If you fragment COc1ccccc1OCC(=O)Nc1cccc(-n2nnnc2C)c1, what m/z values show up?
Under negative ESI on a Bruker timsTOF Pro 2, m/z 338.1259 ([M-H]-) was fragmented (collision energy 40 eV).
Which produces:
Dominant, over 30%: 108.022 145.064. Intermediate, 5 to 30%: 123.044 156.056 172.051 222.073 236.083 237.093. Minor, up to 5%: 104.038 132.032 158.035 158.071 171.043.
CCS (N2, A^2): 182.2
